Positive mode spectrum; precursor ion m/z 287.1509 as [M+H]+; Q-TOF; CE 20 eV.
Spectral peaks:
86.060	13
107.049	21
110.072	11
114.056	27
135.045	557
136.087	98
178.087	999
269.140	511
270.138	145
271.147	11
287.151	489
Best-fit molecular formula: C15H18N4O2. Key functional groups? amide, methoxy, aniline nitrogen, benzene ring. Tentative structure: COc1cccc(C(=O)NCCNc2cncc(C)n2)c1. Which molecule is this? 3-methoxy-N-{2-[(6-methylpyrazin-2-yl)amino]ethyl}benzamide.
